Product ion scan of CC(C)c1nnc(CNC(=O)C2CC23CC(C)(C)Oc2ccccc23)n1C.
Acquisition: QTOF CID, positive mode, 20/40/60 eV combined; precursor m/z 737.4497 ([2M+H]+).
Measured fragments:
138.1032 4 C7H12N3+
155.1299 20 C7H15N4+
369.2287 100 C21H29N4O2+
Collision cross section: 259.2
